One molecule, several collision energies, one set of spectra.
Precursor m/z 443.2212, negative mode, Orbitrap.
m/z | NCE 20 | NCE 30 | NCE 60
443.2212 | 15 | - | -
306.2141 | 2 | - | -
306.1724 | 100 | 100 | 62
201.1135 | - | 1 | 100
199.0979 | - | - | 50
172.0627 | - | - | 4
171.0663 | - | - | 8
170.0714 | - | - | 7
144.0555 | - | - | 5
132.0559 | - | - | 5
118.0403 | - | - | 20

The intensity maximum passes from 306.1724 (C18H20N5-) at low energy to 201.1135 (C11H13N4-) at high energy.
Q: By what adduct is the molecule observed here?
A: [M-H]-
Q: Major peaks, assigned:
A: 306.1724 C18H20N5-, 201.1135 C11H13N4-, 199.0979 C11H11N4-, 118.0403 C6H4N3-
Q: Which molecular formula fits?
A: C25H28N6O2
Q: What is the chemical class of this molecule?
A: Piperidines
Q: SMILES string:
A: Cc1noc(C)c1CC(=O)N1CCCC2(C1)Nc1cccnc1N=C2NCc1ccccc1
